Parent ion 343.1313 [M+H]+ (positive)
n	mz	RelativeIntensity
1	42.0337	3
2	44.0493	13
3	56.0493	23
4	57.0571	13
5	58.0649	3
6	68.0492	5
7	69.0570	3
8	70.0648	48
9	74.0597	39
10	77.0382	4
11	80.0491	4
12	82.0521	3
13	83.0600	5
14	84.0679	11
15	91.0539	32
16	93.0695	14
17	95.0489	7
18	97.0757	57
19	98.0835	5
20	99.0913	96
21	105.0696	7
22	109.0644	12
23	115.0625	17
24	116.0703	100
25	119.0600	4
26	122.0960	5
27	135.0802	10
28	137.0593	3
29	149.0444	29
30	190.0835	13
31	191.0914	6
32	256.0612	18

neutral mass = 342.1249
formula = C15H22N2O5S
groups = carboxylic acid, methoxy, tertiary amine, sulfonamide, benzene ring, piperazine
name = 3-[4-(2-methoxy-5-methylphenyl)sulfonylpiperazin-1-yl]propanoic acid
smiles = COc1ccc(C)cc1S(=O)(=O)N1CCN(CCC(=O)O)CC1
instrument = Orbitrap ID-X
collision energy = NCE 60
